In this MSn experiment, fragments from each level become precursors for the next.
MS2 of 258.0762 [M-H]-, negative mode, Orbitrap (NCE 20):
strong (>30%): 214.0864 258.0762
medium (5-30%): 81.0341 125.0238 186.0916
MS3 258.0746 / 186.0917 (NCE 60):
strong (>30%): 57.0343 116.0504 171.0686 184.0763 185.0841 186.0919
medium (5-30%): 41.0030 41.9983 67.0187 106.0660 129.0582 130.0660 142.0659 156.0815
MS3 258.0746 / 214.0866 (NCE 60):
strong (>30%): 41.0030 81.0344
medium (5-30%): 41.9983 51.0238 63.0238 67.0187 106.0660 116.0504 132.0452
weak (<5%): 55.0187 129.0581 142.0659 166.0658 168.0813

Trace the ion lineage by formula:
C14H12NO4-, minus C2O3 gives C12H12NO-
C14H12NO4-, minus CO2 gives C13H12NO2-
formula	C14H13NO4
smiles	c1cc(C)c(NC(=O)c2ccoc2C)c(C(=O)O)c1
